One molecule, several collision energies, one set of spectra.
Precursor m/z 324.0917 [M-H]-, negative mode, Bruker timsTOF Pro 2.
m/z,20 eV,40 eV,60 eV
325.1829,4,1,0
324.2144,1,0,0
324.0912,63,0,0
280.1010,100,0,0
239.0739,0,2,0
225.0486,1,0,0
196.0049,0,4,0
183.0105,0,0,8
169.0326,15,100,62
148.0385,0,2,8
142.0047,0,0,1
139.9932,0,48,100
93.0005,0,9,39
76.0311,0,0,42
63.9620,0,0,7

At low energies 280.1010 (C14H18NO3S-) dominates the spectrum; 139.9932 (C6H4O2S-) does so at high energies.
{"formula": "C15H19NO5S", "smiles": "CCS(=O)(=O)c1ccc(C(=O)N2CCCC(C(=O)O)C2)cc1"}
